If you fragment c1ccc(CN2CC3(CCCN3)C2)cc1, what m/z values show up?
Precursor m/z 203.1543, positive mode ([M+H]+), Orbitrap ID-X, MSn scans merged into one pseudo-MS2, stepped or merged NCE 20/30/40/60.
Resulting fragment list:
91.0540 999 C7H7+
65.0384 299 C5H5+
120.0804 281 C8H10N+
84.0804 214 C5H10N+
203.1541 160 C13H19N2+
98.0962 108 C6H12N+
70.0649 42 C4H8N+
56.0492 39 C3H6N+
44.0493 35 C2H6N+
63.0228 33 C5H3+
51.0229 33 C4H3+
160.1119 21 C11H14N+
